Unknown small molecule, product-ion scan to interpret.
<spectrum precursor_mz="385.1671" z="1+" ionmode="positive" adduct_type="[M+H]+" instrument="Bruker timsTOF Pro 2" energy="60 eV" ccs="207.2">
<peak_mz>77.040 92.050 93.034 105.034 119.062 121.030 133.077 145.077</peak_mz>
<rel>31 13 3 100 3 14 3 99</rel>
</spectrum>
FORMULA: C23H20N4O2
GROUPS: amide; benzene ring; imidazole
SMILES: O=C(NCCc1nc2ccccc2[nH]1)c1ccc(NC(=O)c2ccccc2)cc1
NAME: 4-benzamido-N-[2-(1H-1,3-benzodiazol-2-yl)ethyl]benzamide
